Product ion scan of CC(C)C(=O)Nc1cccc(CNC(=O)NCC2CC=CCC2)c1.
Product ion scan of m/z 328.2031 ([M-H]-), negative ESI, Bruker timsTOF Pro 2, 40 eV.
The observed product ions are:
strong (>30%): 121.0774 191.1187
medium (5-30%): 217.0992
weak (<5%): 147.0564 175.1011
Ion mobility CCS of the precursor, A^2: 181.0
